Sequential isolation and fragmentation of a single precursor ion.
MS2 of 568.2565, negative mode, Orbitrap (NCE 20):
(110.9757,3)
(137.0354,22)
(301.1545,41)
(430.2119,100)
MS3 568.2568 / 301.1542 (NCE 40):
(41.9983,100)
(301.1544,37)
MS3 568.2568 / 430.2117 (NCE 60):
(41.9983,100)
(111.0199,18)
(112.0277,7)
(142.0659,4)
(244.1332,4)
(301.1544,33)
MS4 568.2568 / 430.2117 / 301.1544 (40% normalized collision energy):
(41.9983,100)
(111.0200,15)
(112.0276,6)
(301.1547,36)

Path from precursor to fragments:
C32H34N5O5-, minus C15H13N3O2 gives C17H21N2O3-
C32H34N5O5-, minus C6H6N2O2 gives C26H28N3O3-, minus C9H7N gives C17H21N2O3-
Question: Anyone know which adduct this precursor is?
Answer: [M-H]-
Question: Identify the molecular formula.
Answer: C32H35N5O5
Question: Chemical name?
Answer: ML-18
Question: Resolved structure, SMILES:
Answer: COc1ccc(C2(CNC(=O)C(Cc3c[nH]c4ccccc34)NC(=O)Nc3ccc([N+](=O)[O-])cc3)CCCCC2)cc1
